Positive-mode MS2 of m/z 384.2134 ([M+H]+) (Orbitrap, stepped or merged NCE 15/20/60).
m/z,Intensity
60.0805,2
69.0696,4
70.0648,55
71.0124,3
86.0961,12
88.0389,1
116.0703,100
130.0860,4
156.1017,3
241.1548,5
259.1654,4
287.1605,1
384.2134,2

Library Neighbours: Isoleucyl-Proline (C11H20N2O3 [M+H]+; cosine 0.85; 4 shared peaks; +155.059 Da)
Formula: C18H29N3O6
Groups: carboxylic acid, amide, pyrrolidine, epoxide
Smiles: CCCNC(=O)C1OC1C(=O)NC(C(=O)N1CCCC1C(=O)O)C(C)CC
